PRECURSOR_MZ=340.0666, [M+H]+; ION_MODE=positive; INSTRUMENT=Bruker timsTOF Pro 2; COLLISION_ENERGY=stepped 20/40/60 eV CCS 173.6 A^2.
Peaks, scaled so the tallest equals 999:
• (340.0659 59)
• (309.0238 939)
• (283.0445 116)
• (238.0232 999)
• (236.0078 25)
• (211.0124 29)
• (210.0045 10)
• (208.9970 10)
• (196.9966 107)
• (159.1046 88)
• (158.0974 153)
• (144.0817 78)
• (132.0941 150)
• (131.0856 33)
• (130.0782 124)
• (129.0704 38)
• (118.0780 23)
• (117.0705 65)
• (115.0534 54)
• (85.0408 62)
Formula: C14H18BrN3O2
Smiles: CNC(=O)NC(=O)CN1CCc2cc(C)c(Br)cc2C1
